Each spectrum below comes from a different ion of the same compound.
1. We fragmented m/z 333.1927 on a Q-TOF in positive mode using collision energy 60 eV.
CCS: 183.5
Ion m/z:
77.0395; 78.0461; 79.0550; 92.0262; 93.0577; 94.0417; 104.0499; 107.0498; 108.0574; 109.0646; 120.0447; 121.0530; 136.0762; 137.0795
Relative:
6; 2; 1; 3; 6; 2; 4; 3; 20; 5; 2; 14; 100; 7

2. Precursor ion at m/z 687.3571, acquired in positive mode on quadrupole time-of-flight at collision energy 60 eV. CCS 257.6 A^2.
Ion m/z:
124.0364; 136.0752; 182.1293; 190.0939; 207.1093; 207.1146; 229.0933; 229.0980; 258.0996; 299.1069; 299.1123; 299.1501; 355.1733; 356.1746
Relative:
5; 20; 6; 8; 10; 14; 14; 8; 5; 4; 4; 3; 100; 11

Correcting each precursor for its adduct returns 332.1854 from 333.1927 as [M+H]+, 332.1839 from 687.3571 as [2M+Na]+.
FORMULA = C17H24N4O3
FRAGMENTS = from the [2M+Na]+ precursor, 355.1733 C17H24N4NaO3+, 299.1501 C16H19N4O2+, 299.1123 C13H16N4NaO3+, 182.1293 C9H16N3O+, 136.0752 C8H10NO+
NAME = N-(3-methoxyphenyl)-2-[methyl({[3-(2-methylpropyl)-1,2,4-oxadiazol-5-yl]methyl})amino]acetamide
SMILES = COc1cccc(NC(=O)CN(C)Cc2nc(CC(C)C)no2)c1
